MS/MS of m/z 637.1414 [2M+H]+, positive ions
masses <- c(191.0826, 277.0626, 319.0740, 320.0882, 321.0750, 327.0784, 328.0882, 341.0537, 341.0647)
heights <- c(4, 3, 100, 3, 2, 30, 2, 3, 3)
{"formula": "C15H14N2O4S", "fragments": "191.0826 C10H11N2O2+", "rdbe": "10", "smiles": "CC(=O)Nc1cc2c(cc1NC(=O)c1cccs1)OCCO2", "instrument": "Bruker timsTOF Pro 2", "collision_energy": "20 eV", "ccs": "232.2"}
